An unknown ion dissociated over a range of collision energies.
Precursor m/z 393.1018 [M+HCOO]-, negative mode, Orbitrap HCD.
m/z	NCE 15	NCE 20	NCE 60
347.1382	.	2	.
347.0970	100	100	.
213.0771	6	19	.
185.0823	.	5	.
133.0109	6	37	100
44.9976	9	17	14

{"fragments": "347.0970 C19H15N4OS-, 213.0771 C11H9N4O-", "formula": "C19H16N4OS", "smiles": "Cn1cc(-c2ccc(CNC(=O)c3cc4ccccc4s3)cn2)cn1"}
